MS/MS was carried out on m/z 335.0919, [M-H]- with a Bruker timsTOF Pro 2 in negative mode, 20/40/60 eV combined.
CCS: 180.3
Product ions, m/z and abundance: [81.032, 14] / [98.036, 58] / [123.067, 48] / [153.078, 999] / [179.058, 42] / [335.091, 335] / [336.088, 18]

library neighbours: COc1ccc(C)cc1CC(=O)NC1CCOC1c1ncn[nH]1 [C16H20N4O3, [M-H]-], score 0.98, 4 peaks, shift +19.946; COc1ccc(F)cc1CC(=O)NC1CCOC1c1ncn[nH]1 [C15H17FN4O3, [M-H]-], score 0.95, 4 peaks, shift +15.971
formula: C15H17ClN4O3
precursor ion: C15H16ClN4O3-
fragments: 179.058 C7H7N4O2-; 153.078 C6H9N4O-; 123.067 C5H7N4-; 98.036 C3H4N3O-
smiles: COc1ccc(Cl)cc1CC(=O)NC1CCOC1c1ncn[nH]1
